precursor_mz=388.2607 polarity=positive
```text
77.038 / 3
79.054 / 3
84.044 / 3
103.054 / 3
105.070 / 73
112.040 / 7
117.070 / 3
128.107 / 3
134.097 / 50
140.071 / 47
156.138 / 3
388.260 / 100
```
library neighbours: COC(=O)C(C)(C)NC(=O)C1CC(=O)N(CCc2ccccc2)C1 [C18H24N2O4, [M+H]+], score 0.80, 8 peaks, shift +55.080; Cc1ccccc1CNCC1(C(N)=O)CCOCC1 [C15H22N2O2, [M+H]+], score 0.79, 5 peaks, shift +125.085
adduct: [M+H]+
candidate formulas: C12H34FN9O2S (-1.5 ppm), C21H38ClNO3 (-1.5 ppm), C14H35ClFN7O2 (+2.4 ppm), C22H33N3O3 (+3.2 ppm), C17H33F4N3O2 (+6.5 ppm); 29 CHNOPSFCl formulas within 10 ppm
formula: C22H33N3O3
smiles: c1cccc(CCN2CC(C(=O)NCCCN3CC(C)OC(C)C3)CC2=O)c1
instrument: Bruker timsTOF Pro 2
collision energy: stepped 20/40/60 eV
ccs: 193.6
